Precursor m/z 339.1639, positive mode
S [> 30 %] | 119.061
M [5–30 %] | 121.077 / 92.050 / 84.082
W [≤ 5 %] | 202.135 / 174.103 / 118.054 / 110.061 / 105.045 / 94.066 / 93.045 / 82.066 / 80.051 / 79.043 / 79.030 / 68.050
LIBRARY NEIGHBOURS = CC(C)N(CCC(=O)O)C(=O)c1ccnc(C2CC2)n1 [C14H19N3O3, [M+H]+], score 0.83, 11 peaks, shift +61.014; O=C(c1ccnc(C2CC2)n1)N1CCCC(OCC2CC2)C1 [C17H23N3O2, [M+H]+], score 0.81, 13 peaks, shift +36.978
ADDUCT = [M+H]+
FORMULA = C16H20F2N4O2
DIAGNOSTIC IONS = 84.082 = tetrahydropyridinium (piperidine type)
SMILES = c1cnc(C2CC2)nc1C(=O)N1CCCCC1C(=O)NCC(F)F
INSTRUMENT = Bruker timsTOF Pro 2
COLLISION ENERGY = 60 eV
CCS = 178.7
